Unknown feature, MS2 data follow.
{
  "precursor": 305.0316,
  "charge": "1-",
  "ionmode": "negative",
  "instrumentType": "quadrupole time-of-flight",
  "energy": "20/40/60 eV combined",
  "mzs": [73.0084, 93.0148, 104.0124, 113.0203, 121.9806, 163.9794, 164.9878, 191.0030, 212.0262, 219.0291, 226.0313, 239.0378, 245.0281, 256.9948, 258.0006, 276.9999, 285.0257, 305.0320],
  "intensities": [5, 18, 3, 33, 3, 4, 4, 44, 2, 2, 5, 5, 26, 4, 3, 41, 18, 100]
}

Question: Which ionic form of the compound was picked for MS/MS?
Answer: [M-H]-
Question: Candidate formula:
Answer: C13H8F2N4OS
Question: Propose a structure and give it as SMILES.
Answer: N#Cc1c(NC(=O)c2cccc(F)c2F)nc2n1CCS2
Question: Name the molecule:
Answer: N-{5-cyano-2H,3H-imidazo[2,1-b][1,3]thiazol-6-yl}-2,3-difluorobenzamide
